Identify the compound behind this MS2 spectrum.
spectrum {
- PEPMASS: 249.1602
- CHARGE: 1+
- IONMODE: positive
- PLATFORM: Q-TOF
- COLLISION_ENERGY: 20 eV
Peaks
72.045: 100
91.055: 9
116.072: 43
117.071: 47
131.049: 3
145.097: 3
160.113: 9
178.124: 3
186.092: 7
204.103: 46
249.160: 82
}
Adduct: [M+H]+
Formula: C14H20N2O2
Smiles: CN(C)C(=O)N1CCOC(Cc2ccccc2)C1
